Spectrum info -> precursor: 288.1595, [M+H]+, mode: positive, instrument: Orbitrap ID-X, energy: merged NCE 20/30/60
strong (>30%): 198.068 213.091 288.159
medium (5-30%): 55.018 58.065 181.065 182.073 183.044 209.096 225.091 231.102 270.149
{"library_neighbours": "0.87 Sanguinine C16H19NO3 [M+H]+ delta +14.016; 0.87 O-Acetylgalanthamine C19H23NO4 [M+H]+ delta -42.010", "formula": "C17H21NO3", "class": "Alkaloids and derivatives > Amaryllidaceae alkaloids > Galanthamine-type amaryllidaceae alkaloids", "np_class": "Alkaloids / Tyrosine alkaloids", "smiles": "COc1ccc2c3c1OC1CC(O)C=CC31CCN(C)C2", "name": "galanthamine", "main_family": "Amaryllidaceae"}
